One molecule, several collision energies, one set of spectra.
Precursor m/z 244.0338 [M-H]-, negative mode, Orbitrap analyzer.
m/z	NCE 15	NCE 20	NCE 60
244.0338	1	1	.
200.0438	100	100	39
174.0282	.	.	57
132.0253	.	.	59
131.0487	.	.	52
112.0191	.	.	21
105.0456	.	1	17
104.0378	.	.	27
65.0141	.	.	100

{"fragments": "200.0438 C8H5F3N3-, 131.0487 C7H5N3-", "formula": "C9H6F3N3O2", "smiles": "FC(F)(F)c1cc2nc(C)cc(C(=O)O)n2n1"}
